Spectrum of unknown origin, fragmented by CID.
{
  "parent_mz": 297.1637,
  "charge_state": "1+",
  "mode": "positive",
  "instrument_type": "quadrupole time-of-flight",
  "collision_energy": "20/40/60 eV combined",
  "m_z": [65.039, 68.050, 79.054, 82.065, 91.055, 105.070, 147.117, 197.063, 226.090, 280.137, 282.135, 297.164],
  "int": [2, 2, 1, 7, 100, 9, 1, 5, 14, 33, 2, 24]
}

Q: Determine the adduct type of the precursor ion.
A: [M+H]+
Q: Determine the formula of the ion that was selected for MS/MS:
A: C15H25N2O2S+
Q: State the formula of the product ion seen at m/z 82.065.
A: C5H8N+
Q: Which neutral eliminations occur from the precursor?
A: H3N (ammonia) to 280.137
Q: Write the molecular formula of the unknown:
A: C15H24N2O2S
Q: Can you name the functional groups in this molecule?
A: primary amine; sulfonamide; benzene ring; piperidine
Q: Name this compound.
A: 1-(2-tert-butylbenzenesulfonyl)piperidin-4-amine
Q: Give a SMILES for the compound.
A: N1(S(=O)(=O)c2ccccc2C(C)(C)C)CCC(N)CC1
